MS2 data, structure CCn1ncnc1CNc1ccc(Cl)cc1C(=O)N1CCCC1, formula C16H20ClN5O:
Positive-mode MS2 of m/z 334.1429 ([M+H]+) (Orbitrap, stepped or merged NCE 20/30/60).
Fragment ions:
"mass/charge","height","ion"
"334.143","14","C16H21ClN5O+"
"263.069","100","C12H12ClN4O+"
"237.079","14","C12H14ClN2O+"
"235.039","4","C10H8ClN4O+"
"207.044","6","C9H8ClN4+"
"184.016","9",""
"168.021","22","C8H7ClNO+"
"166.006","47","C8H5ClNO+"
"140.026","3","C7H7ClN+"
"138.011","4","C7H5ClN+"
"133.052","3",""
"100.051","4",""
"98.071","10","C4H8N3+"
"84.081","16",""
"72.081","8","C4H10N+"
"70.040","37","C2H4N3+"
